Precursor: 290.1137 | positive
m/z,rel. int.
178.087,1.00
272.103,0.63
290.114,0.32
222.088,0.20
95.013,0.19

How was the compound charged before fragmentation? [M+H]+. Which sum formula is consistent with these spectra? C14H15N3O4. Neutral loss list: H2O (water) to 272.103. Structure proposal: C1(n2cc(C(=O)O)cn2)CCCN(C(=O)c2ccco2)C1. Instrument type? Bruker timsTOF Pro 2. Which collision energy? 20 eV. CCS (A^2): 163.3.
